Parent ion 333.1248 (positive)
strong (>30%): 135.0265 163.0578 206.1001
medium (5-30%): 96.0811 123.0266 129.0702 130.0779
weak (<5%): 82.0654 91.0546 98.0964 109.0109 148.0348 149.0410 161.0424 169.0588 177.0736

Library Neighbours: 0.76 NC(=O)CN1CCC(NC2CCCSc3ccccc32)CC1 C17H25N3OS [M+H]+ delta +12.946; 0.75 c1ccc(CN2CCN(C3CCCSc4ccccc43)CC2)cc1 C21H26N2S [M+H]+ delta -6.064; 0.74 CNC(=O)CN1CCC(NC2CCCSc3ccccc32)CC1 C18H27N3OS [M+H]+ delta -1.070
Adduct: [M+H]+
Neutral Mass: 332.1170
Formula: C15H19F3N2OS
Fragments: 206.1001 C12H16NS+, 163.0578 C10H11S+, 135.0265 C8H7S+, 123.0266 C7H7S+, 96.0811 C6H10N+
Groups: amide, tertiary amine, thioether, benzene ring, pyrrolidine, trifluoromethyl
Smiles: O=C(CN1CCC(CSc2ccccc2)C1)NCC(F)(F)F
Instrument: Bruker timsTOF Pro 2
Collision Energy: 40 eV
Ccs: 174.4
